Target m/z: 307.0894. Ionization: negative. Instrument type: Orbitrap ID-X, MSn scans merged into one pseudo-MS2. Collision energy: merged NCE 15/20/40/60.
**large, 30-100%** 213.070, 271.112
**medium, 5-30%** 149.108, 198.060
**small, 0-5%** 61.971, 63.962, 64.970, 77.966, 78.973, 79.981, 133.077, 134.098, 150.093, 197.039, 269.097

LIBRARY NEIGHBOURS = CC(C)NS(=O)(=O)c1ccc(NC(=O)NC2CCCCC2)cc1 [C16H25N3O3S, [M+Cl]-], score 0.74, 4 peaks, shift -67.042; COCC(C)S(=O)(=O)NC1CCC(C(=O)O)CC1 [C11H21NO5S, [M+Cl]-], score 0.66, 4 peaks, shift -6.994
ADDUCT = [M+Cl]-
NEUTRAL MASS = 272.1195
FORMULA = C12H20N2O3S
FRAGMENTS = 271.112 C12H19N2O3S-; 213.070 C9H13N2O2S-; 198.060 C9H12NO2S-; 134.098 C9H12N-
RDBE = 4
GROUPS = alcohol; sulfonamide; pyridine
SMILES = CC(O)CNS(=O)(=O)c1ccc(C(C)(C)C)nc1
